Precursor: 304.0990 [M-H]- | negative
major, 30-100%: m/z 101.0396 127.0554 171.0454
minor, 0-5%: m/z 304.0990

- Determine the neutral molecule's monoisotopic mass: 305.1052
- Provide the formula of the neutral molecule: C19H15NO3
- Note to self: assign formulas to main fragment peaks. 171.0454 C11H7O2-, 127.0554 C10H7-
- Substructure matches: amide; ketone; benzene ring; furan
- Suggested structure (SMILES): c1(C)cccc(NC(=O)c2ccc(C(=O)c3ccccc3)o2)c1
- Known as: 5-benzoyl-N-(3-methylphenyl)-2-furamide
- MS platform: Orbitrap ID-X
- Energy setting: NCE 30
